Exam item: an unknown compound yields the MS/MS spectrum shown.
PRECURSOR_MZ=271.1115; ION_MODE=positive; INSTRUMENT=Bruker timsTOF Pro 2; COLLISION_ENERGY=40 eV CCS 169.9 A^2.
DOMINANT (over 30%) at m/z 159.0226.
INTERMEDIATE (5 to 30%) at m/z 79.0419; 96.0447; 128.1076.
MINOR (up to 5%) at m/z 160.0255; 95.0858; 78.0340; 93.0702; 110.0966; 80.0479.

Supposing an [M+H]+ ion, M works out to 271.1115 - 1.0073 = 270.1042 Da.
Taking C12H18N2O3S from the 28 candidates at 10 ppm (+1.5 ppm error, RDBE 5).
Main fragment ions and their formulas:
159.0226 C5H7N2O2S+, loss of C7H12O
128.1076 C7H14NO+, loss of C5H5NO2S
95.0858 C7H11+, loss of C5H8N2O3S
79.0419 C5H5N+, loss of C7H14NO3S
Which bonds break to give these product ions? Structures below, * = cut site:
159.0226 *NS(=O)(=O)c1cccnc1
128.1076 *NC1CCC(CO)CC1
95.0858 *CC1CCC(*)CC1
79.0419 *c1cccnc1
Compound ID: N-[(1r,4r)-4-(hydroxymethyl)cyclohexyl]pyridine-3-sulfonamide; molecular formula C12H18N2O3S; SMILES O=S(=O)(NC1CCC(CO)CC1)c1cccnc1
